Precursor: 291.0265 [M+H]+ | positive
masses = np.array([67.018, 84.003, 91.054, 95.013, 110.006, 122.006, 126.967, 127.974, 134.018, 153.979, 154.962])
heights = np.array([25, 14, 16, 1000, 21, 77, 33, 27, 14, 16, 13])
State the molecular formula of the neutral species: C13H10N2O2S2
Substructures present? amide; furan; thiophene; thiazole
Translate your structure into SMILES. Cc1nc(-c2cccs2)c(NC(=O)c2ccco2)s1
MS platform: Bruker timsTOF Pro 2
CE: 60 eV
CCS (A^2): 161.8
